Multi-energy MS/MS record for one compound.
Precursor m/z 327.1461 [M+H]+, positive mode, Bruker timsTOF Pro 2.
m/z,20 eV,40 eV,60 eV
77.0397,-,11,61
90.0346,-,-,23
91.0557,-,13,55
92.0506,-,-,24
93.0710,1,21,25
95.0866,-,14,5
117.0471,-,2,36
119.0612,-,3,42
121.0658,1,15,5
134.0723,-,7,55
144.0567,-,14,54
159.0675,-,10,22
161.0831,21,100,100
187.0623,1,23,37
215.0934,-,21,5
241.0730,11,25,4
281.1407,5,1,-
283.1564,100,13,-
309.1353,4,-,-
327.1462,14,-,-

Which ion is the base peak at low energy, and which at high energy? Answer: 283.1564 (C16H19N4O+) and 161.0831 (C8H9N4+), respectively.
{"fragments": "283.1564 C16H19N4O+, 241.0730 C12H9N4O2+, 215.0934 C11H11N4O+, 187.0623 C9H7N4O+, 161.0831 C8H9N4+, 159.0675 C8H7N4+, 144.0567 C8H6N3+, 121.0658 C8H9O+", "formula": "C17H18N4O3", "smiles": "O=C(O)C1(C(=O)Nc2cccc(-c3nnc[nH]3)c2)CC2(CCC2)C1"}
